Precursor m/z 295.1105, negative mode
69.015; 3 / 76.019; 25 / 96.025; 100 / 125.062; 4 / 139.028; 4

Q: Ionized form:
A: [M-H]-
Q: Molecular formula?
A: C14H17FN2O4
Q: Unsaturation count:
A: 7
Q: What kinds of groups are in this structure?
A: carboxylic acid; amide; pyridine; aryl fluoride
Q: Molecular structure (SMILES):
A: O=C(NCC(C(=O)O)C1CCOCC1)c1cncc(F)c1
Q: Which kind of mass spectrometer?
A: Bruker timsTOF Pro 2
Q: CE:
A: 60 eV
Q: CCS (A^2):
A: 169.2
